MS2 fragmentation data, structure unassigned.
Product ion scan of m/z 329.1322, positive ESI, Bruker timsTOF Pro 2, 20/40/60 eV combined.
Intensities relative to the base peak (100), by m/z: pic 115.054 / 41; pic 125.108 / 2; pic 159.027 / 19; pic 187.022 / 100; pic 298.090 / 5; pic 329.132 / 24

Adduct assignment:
[M+H]+
Chemical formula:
C18H20N2O2S
Assigned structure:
CNC(=O)C1CCCN(C(=O)c2cscc2-c2ccccc2)C1
